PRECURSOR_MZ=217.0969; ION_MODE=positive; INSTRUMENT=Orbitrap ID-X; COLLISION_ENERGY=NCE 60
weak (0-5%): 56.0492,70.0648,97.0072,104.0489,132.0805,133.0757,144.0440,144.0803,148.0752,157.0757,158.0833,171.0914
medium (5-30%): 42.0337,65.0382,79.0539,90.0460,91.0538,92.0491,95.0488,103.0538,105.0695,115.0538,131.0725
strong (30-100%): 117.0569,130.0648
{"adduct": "[M+H]+", "formula": "C12H12N2O2", "smiles": "Cc1cc(C)n(-c2ccc(C(=O)O)cc2)n1"}
